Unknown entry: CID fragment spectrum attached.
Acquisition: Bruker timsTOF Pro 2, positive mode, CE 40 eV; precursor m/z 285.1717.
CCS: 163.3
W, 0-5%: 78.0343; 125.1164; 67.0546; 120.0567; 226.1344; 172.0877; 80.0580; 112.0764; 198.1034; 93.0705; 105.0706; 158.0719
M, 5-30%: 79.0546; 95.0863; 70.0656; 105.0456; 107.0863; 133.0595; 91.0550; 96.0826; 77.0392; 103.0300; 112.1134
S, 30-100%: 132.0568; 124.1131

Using [M+H]+, the arithmetic 285.1717 - 1.0073 gives 284.1644 Da for M.
10 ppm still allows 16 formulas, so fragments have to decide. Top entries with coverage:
C13H21FN4O2 -1.5 ppm, 54%
C16H20N4O +2.5 ppm, 90%
C9H17FN10 +7.9 ppm, 89%
C13H24N4OS -9.4 ppm, 54%
Anyone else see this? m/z 112.0764 fits C6H10NO+ from C16H20N4O but nothing from C9H17FN10.
In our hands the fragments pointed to C16H20N4O: +2.5 ppm, RDBE 9.
Peak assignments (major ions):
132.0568 C7H6N3+, loss of C9H15NO
124.1131 C8H14N+, loss of C8H7N3O
107.0863 C8H11+, loss of C8H10N4O
105.0456 C6H5N2+, loss of C10H16N2O
95.0863 C7H11+, loss of C9H10N4O
79.0546 C6H7+, loss of C10H14N4O
70.0656 C4H8N+, loss of C12H13N3O; pyrrolinium (proline/pyrrolidine immonium)
These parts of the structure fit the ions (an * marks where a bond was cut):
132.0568 *CN(*)c1ncccc1C#N
105.0456 *c1ncccc1C#N
Pretty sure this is CC(=O)N1CCCC1C1CCCN1c1ncccc1C#N - formula checks out as C16H20N4O.
